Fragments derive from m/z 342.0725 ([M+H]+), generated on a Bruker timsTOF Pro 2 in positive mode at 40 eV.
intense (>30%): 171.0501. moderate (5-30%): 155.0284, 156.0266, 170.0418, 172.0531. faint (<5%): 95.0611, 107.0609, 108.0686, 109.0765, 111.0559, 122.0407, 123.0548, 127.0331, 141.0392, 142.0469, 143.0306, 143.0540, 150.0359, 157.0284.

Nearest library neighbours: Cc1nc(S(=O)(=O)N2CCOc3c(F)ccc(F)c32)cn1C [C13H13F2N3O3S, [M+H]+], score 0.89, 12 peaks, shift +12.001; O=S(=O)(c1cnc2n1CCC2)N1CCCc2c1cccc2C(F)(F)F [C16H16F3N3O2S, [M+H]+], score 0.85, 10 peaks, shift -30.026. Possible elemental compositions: C12H7F4N7O (+1.2 ppm), C14H13F2N3O3S (+1.9 ppm), C11H18Cl2FN5S (+2.4 ppm), C10H12FN9S2 (+3.3 ppm); 99 CHNOPSFCl formulas within 10 ppm. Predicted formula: C14H13F2N3O3S. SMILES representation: O=S(=O)(c1cnc2n1CCC2)N1CCOc2c1ccc(F)c2F.
